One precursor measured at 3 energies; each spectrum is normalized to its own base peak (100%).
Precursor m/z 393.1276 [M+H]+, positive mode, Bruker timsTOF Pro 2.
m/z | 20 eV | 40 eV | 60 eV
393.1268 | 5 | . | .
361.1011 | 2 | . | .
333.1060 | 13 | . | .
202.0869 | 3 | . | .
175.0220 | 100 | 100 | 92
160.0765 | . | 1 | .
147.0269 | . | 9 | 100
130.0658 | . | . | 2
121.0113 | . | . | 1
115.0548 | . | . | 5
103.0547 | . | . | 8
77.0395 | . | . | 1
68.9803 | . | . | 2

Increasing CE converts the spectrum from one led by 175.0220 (C10H7OS+) to one led by 147.0269 (C9H7S+).
1. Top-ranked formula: C22H20N2O3S
2. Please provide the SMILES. COC(=O)C(Cc1c[nH]c2ccccc12)NC(=O)c1sc2ccccc2c1C
